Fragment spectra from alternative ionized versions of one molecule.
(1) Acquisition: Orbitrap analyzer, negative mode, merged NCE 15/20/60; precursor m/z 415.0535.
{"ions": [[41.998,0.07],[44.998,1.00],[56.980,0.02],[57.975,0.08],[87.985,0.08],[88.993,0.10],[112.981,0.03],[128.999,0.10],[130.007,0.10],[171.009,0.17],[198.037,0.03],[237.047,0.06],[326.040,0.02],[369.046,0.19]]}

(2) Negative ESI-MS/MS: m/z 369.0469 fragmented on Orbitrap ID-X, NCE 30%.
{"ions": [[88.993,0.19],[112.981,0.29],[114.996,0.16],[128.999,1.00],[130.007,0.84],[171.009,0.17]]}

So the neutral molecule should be 370.0553 from 415.0535 as [M+HCOO]-; 370.0542 from 369.0469 as [M-H]-.
1. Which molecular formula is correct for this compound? C17H14N4O2S2
2. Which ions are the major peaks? from the [M+HCOO]- precursor, 41.998 CNO-
3. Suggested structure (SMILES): N1(Cc2nnc(SCC(N)=O)o2)c2ccccc2Sc2ccccc21
